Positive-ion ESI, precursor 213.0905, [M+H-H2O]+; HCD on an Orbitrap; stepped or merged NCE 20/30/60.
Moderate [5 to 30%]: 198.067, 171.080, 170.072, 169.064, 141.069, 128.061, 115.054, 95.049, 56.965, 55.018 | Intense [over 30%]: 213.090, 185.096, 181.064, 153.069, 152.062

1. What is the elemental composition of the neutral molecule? C14H14O3
2. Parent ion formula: C14H13O2+
3. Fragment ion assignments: 185.096 C13H13O+, 181.064 C13H9O+, 170.072 C12H10O+, 153.069 C12H9+, 152.062 C12H8+
4. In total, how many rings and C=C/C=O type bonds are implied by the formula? 8
5. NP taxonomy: Shikimates and Phenylpropanoids; Styrylpyrones; Kavalactones and derivatives
6. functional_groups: lactone; methoxy; benzene ring
7. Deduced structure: COC1=CC(=O)OC(C=Cc2ccccc2)C1
8. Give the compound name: Kawain
9. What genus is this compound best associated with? Piper
